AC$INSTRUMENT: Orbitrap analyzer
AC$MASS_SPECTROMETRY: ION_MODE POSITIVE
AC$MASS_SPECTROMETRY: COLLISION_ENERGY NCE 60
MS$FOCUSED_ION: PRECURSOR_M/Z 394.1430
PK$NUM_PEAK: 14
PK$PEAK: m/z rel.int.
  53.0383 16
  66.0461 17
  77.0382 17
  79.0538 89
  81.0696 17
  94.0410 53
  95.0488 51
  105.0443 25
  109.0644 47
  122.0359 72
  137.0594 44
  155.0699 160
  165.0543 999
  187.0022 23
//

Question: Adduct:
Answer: [M+H]+
Question: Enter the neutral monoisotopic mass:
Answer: 393.1358
Question: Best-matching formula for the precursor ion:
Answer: C18H24N3O5S+
Question: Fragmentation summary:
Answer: 165.0543 C9H9O3+, 137.0594 C8H9O2+, 109.0644 C7H9O+, 95.0488 C6H7O+, 79.0538 C6H7+
Question: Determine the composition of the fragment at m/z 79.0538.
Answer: C6H7+
Question: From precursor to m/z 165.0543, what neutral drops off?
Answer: C9H15N3O2S
Question: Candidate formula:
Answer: C18H23N3O5S
Question: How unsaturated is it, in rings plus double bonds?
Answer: 9
Question: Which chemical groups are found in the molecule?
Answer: amide, methoxy, benzene ring, piperidine, imidazole
Question: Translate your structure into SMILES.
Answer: COc1ccc(C(=O)N2CCC(S(=O)(=O)c3nccn3C)CC2)cc1OC
